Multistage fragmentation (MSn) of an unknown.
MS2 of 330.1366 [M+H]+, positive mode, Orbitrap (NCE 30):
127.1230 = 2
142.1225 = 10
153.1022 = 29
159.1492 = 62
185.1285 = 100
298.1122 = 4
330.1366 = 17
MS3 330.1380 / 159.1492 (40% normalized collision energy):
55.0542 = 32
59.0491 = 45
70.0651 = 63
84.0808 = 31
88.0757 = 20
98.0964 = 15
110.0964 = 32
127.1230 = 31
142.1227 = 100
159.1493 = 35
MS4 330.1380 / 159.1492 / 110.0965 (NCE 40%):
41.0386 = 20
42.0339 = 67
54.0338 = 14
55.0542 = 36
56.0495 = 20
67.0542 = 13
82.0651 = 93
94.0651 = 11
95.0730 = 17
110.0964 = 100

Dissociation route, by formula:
C15H22ClFN3O2+, minus C7H3ClFNO gives C8H19N2O+, minus CH7NO gives C7H12N+
What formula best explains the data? C15H21ClFN3O2. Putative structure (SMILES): COCCN1CCC(CNC(=O)Nc2ccc(F)c(Cl)c2)C1.
